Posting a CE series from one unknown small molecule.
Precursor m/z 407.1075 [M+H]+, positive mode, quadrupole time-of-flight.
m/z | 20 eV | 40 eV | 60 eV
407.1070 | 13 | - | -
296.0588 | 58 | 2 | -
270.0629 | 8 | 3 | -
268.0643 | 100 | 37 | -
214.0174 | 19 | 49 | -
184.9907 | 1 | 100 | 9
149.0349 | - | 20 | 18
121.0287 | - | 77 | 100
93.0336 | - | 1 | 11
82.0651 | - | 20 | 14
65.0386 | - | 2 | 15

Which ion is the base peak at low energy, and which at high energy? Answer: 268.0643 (C12H14NO4S+) and 121.0287 (C7H5O2+), respectively.
Formula	C19H19FN2O5S
Smiles	O=C(O)c1ccc(S(=O)(=O)N2CCC(C(=O)Nc3ccc(F)cc3)CC2)cc1
